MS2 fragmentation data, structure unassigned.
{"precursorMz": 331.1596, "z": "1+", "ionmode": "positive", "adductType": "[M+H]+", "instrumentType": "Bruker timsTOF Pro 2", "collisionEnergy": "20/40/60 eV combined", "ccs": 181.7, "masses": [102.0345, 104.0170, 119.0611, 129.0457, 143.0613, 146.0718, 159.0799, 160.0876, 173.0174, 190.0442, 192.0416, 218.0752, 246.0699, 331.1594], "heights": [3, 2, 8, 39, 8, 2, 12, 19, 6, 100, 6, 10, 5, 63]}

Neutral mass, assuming [M+H]+: 331.1596 - 1.0073 = 330.1523 Da.
Taking C17H22N4OS from the 46 candidates at 10 ppm (+2.7 ppm error, RDBE 9).
What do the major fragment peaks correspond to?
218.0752 C11H12N3S+, loss of C6H11NO
190.0442 C9H8N3S+, loss of C8H15NO
160.0876 C9H10N3+, loss of C8H13NOS
143.0613 C9H7N2+, loss of C8H16N2OS
129.0457 C8H5N2+, loss of C9H18N2OS
Cleavage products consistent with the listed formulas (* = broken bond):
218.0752 *C(C)SCc1nc(N)c2ccccc2n1
190.0442 *SCc1nc(N)c2ccccc2n1
160.0876 *Cc1nc(N)c2ccccc2n1
143.0613 *Cc1nc(*)c2ccccc2n1
In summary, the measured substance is CC(SCc1nc(N)c2ccccc2n1)C(=O)NC1CCCC1, of composition C17H22N4OS.
